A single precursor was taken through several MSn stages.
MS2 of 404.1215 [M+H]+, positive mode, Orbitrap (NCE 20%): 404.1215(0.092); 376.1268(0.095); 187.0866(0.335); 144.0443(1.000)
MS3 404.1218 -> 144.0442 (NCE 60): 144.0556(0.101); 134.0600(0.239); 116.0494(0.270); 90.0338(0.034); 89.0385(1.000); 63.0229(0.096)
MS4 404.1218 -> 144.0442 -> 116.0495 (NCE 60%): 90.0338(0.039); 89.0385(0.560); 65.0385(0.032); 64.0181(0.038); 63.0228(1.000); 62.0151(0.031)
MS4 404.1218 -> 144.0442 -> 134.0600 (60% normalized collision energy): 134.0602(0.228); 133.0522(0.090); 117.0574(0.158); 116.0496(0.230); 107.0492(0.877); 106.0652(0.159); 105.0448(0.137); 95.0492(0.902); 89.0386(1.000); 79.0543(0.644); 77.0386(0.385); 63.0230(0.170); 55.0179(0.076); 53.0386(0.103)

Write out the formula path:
C20H17F3N3O3+ -(C11H11F3N2O2)-> C9H6NO+ -(CO)-> C8H6N+
- Formula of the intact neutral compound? C20H16F3N3O3
- Candidate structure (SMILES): O=C1NCCN(C(=O)c2ccc3cc[nH]c3c2)C1c1ccc(OC(F)(F)F)cc1
